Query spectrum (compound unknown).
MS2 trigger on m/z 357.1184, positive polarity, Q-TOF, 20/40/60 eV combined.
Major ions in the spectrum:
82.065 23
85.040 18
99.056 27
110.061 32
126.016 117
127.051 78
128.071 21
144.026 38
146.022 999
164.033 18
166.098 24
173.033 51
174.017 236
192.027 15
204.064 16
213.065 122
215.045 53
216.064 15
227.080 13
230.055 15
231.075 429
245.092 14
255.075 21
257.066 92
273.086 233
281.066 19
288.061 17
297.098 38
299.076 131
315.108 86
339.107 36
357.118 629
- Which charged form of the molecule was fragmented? [M+H]+
- Neutral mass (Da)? 356.1096
- Elemental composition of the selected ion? C15H16F3N4O3+
- Major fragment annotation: 231.075 C10H10F3N2O+; 174.017 C7H3F3NO+; 146.022 C6H3F3N+
- Peak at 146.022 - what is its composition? C6H3F3N+
- Precursor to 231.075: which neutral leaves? C5H6N2O2
- Formula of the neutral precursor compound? C15H15F3N4O3
- How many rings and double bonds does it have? 9
- Groups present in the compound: amide, pyridine, morpholine, trifluoromethyl
- SMILES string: Cc1nnc(C2CN(C(=O)c3cccc(C(F)(F)F)n3)CC(C)O2)o1
